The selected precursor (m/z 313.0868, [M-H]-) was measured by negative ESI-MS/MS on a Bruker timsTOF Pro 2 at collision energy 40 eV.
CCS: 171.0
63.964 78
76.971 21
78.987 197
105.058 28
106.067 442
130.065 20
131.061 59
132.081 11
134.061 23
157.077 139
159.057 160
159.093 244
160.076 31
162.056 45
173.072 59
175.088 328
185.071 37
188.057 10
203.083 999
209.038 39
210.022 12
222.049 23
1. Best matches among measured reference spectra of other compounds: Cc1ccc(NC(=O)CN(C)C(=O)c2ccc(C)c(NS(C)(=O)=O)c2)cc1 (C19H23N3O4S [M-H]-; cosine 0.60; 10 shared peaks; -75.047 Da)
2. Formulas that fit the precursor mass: C13H18N2O5S (+1.4 ppm), C7H16F5N4O2P (+3.1 ppm), C13H15FN2O6 (+8.5 ppm), C9H14N8O3S (+9.9 ppm); 63 CHNOPSFCl formulas within 10 ppm
3. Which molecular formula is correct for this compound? C13H18N2O5S
4. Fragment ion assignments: 203.083 C11H11N2O2-; 175.088 C10H11N2O-; 159.093 C10H11N2-; 157.077 C10H9N2-; 131.061 C8H7N2-; 106.067 C7H8N-; 78.987 CH3O2S-; 63.964 O2S-
5. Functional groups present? ester; amide; methoxy; aniline nitrogen; sulfonamide; benzene ring
6. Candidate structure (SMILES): COC(=O)C(C)NC(=O)c1cc(C)ccc1NS(C)(=O)=O
7. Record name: methyl (2S)-2-[(2-methanesulfonamido-5-methylphenyl)formamido]propanoate
